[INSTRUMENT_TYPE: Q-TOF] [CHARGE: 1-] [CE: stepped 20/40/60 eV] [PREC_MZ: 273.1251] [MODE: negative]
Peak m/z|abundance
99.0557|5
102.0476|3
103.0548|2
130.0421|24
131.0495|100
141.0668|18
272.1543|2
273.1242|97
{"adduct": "[M-H]-", "neutral_mass": "274.1317", "precursor_ion": "C15H17N2O3-", "fragments": "141.0668 C6H9N2O2-, 131.0495 C9H7O-, 130.0421 C9H6O-", "formula": "C15H18N2O3", "rdbe": "8", "groups": "amide; phenol; benzene ring", "smiles": "CC(=O)N1CC(C(=O)NC2CCc3c(O)cccc32)C1"}
